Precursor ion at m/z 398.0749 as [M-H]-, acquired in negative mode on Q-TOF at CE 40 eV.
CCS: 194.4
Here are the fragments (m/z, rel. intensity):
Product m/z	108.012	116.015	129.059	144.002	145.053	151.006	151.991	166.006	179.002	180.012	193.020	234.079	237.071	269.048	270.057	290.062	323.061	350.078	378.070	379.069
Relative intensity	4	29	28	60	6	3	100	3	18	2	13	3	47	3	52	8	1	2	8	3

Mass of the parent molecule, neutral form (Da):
399.0820
Note: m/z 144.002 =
C6H4ClFN-
Observed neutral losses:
FH (hydrogen fluoride) to 378.070
Candidate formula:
C17H19ClFN3O3S
Ring/double-bond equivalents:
9
SMILES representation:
Cc1ccc(NCC(=O)Nc2ccc(Cl)cc2F)cc1S(=O)(=O)N(C)C
Any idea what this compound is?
N-(4-chloro-2-fluorophenyl)-2-{[3-(dimethylsulfamoyl)-4-methylphenyl]amino}acetamide
